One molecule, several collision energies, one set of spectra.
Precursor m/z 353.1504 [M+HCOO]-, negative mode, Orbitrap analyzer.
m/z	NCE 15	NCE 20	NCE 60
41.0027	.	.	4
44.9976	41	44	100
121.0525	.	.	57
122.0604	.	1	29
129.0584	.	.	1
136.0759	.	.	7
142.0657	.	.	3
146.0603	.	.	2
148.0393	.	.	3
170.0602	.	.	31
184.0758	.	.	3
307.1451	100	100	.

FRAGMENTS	307.1451 C19H19N2O2-; 170.0602 C11H8NO-; 122.0604 C7H8NO-; 121.0525 C7H7NO-
FORMULA	C19H20N2O2
NAME	3-(1H-INDOL-4-YL)-N-(2-METHOXY-5-METHYLPHENYL)PROPANAMIDE
SMILES	COc1ccc(C)cc1NC(=O)CCc1cccc2[nH]ccc12
